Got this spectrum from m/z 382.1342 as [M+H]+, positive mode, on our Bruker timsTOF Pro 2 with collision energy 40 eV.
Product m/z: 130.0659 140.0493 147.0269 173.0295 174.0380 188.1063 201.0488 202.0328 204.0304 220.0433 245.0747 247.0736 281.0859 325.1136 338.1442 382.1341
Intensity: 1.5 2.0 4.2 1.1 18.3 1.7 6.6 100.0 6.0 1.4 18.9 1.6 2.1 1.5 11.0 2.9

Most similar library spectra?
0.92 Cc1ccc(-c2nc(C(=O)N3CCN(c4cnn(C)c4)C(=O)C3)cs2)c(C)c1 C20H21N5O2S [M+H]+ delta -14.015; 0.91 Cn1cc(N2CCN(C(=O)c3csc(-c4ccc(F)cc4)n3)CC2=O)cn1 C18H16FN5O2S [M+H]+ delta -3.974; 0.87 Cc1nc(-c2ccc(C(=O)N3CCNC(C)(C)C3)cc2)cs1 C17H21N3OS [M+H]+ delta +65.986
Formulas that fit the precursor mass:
C19H19N5O2S (+2.6 ppm), C16H15N9O3 (-7.5 ppm), C13H24N3O8P (-8.3 ppm); 117 CHNOPSFCl formulas within 10 ppm
Which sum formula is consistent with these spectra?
C19H19N5O2S
Key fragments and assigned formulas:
338.1442 C18H20N5S+; 245.0747 C13H13N2OS+; 202.0328 C11H8NOS+; 201.0488 C11H9N2S+; 174.0380 C10H8NS+
Which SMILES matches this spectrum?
Cc1ccccc1-c1nc(C(=O)N2CCN(c3cnn(C)c3)C(=O)C2)cs1
